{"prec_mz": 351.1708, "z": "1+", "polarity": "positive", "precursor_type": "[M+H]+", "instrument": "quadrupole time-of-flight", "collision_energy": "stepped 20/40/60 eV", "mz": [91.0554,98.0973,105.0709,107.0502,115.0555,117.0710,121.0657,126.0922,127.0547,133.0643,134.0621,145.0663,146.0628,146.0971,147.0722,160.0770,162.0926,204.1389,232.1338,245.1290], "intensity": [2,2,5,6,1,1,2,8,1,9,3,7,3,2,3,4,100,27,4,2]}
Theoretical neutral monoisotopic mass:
350.1630
Elemental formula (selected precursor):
C21H23N2O3+
Dominant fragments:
204.1389 C13H18NO+; 162.0926 C10H12NO+; 160.0770 C10H10NO+; 145.0663 C10H9O+; 133.0643 C9H9O+; 126.0922 C7H12NO+; 107.0502 C7H7O+; 105.0709 C8H9+
Which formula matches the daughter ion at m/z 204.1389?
C13H18NO+
What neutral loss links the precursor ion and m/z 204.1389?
C8H5NO2
Elemental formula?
C21H22N2O3
double_bond_equivalents:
12
Structural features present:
amide, nitrile, benzene ring
Compound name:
4-{[2-methyl-1-(3-methyl-2,3,4,5-tetrahydro-1,4-benzoxazepin-4-yl)-1-oxopropan-2-yl]oxy}benzonitrile
Candidate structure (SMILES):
CC1COc2ccccc2CN1C(=O)C(C)(C)Oc1ccc(C#N)cc1
